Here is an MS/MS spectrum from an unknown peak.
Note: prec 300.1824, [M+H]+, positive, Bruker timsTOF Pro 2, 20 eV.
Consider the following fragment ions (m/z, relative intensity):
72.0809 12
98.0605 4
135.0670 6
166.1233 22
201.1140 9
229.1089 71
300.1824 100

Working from [M+H]+: M = 300.1824 - 1.0073 = 299.1751 Da.
Mass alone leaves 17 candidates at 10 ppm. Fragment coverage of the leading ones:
C16H21N5O +1.7 ppm, 100%
C14H26N3O2P -3.8 ppm, 100%
C15H25NO5 +6.2 ppm, 100%
Tie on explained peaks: C16H21N5O vs C15H25NO5. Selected C16H21N5O at +1.7 ppm, RDBE 9.
Fragment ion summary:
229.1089 C12H13N4O+, loss of pyrrolidine (C4H9N)
201.1140 C11H13N4+, loss of C5H9NO
166.1233 C10H16NO+, loss of C6H6N4
135.0670 C6H7N4+, loss of C10H15NO
98.0605 C5H8NO+, loss of C11H14N4
72.0809 C4H10N+, loss of C12H12N4O
These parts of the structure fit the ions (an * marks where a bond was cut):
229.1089 *C(=O)C1CCC(Nc2nc(C)cc(C#N)n2)C1
201.1140 *C1CCC(Nc2nc(C)cc(C#N)n2)C1
166.1233 *C1CCC(C(=O)N2CCCC2)C1
135.0670 *Nc1nc(C)cc(C#N)n1
It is 6-methyl-2-{[(1S,3R)-3-(pyrrolidine-1-carbonyl)cyclopentyl]amino}pyrimidine-4-carbonitrile, C16H21N5O; SMILES string Cc1cc(C#N)nc(NC2CCC(C(=O)N3CCCC3)C2)n1.
